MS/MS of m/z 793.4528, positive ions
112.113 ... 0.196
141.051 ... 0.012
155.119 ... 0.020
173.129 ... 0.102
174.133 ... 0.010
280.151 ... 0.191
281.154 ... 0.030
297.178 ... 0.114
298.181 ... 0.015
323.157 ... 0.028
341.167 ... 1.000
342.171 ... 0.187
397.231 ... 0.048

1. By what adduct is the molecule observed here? [2M+H]+
2. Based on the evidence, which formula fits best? C21H30F2N2O3
3. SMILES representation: CC(C)(C)OC(=O)NC1CCN(C(=O)CCc2cc(F)ccc2F)CC1(C)C
4. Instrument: Bruker timsTOF Pro 2
5. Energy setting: stepped 20/40/60 eV
6. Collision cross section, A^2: 290.8
